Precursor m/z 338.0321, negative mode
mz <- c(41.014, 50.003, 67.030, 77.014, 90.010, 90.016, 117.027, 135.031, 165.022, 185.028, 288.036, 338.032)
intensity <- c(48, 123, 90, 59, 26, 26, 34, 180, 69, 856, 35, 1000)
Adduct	[M-H]-
Candidate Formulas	C13H8F3N5OS (-2.3 ppm), C11H11F2NO9 (-2.4 ppm), C13H6ClN9O (+2.9 ppm), C7H13ClF3N5O3S (+4.1 ppm); 54 CHNOPSFCl formulas within 5 ppm
Formula	C13H8F3N5OS
Precursor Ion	C13H7F3N5OS-
Smiles	O=C(Nc1nc(-c2ccc(F)cc2)ns1)c1ccn(C(F)F)n1
Instrument	Orbitrap ID-X, MSn scans merged into one pseudo-MS2
Collision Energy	NCE 20/40/45/60 merged
